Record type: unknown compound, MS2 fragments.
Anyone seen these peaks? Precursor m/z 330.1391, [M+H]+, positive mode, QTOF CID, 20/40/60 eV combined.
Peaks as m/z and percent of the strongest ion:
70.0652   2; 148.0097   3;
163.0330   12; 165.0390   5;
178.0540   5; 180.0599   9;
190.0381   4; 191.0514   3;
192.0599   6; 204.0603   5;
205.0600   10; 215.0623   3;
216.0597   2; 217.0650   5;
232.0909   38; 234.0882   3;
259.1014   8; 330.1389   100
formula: C16H19N5OS
smiles: CCc1nc(C2CCCN2c2ncnc3sc(CC)cc23)no1
